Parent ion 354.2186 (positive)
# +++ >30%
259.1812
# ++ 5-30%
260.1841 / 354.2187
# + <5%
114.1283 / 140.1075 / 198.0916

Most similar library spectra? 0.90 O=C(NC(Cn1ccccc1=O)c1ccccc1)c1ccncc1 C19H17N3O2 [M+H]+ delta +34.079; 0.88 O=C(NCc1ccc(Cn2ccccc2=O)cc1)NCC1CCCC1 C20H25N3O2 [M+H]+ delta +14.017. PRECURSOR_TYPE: [M+H]+. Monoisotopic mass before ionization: 353.2103. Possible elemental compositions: C11H28FN9OS (-2.4 ppm), C12H29FN7O2P (+2.5 ppm), C21H27N3O2 (+2.8 ppm); 31 CHNOPSFCl formulas within 10 ppm. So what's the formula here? C21H27N3O2. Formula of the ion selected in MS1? C21H28N3O2+. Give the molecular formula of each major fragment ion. 259.1812 C16H23N2O+; 198.0916 C13H12NO+; 140.1075 C8H14NO+. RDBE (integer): 10. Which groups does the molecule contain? urea; benzene ring; pyridine; long alkyl chain. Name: N-({4-[(2-oxo-1,2-dihydropyridin-1-yl)methyl]phenyl}methyl)azocane-1-carboxamide. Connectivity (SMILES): O=C(NCc1ccc(Cn2ccccc2=O)cc1)N1CCCCCCC1. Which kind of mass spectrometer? Bruker timsTOF Pro 2. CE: 20 eV. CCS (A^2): 180.3.
